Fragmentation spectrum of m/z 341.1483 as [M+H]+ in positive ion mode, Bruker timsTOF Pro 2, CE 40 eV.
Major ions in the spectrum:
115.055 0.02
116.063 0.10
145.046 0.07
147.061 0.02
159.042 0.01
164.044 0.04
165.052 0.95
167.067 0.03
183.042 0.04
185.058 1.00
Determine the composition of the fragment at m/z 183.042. C10H6F3+
Best-fit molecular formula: C17H19F3N2O2
Putative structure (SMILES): CC(=O)N1CCN(C(=O)C2(c3cccc(C(F)(F)F)c3)CC2)CC1
